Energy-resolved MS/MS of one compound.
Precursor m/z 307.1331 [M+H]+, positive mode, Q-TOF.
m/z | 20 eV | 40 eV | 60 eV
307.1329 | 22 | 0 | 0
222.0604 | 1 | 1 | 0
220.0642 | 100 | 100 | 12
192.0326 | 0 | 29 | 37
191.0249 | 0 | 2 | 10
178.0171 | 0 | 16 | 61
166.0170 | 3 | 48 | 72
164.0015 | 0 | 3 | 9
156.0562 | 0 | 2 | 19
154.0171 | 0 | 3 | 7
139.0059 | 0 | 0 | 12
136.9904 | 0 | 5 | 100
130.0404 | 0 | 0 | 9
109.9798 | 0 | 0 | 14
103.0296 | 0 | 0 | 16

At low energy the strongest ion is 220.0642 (C11H11ClN3+), but at high energy 136.9904 (C6H2ClN2+) outgrows it.
1. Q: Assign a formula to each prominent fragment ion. 220.0642 C11H11ClN3+; 192.0326 C9H7ClN3+; 178.0171 C8H5ClN3+; 166.0170 C7H5ClN3+; 156.0562 C9H6N3+; 139.0059 C6H4ClN2+; 136.9904 C6H2ClN2+; 109.9798 C5HClN+
2. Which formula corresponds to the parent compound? C15H19ClN4O
3. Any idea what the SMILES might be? N#Cc1cnc(N2CCCC2CN2CCOCC2)c(Cl)c1
